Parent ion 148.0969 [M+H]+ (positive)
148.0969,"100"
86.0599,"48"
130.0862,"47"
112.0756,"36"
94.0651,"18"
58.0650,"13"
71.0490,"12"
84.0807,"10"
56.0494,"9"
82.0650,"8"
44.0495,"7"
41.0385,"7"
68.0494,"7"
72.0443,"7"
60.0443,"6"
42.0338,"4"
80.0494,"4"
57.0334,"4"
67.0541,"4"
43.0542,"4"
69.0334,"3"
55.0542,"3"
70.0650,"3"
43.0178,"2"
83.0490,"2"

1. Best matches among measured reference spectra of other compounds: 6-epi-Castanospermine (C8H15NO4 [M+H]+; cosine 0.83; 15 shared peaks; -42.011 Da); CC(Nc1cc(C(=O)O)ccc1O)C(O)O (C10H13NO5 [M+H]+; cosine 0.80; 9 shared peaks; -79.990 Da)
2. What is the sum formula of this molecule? C6H13NO3
3. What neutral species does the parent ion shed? H2O (water) to 130.0862, H4O2 (two waters) to 112.0756
4. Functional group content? alcohol, secondary amine, piperidine
5. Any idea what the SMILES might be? OCC1NCCC(O)C1O
6. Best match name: Fagomine
7. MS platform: Orbitrap ID-X, MSn scans merged into one pseudo-MS2
8. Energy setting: stepped or merged NCE 20/30/40/60
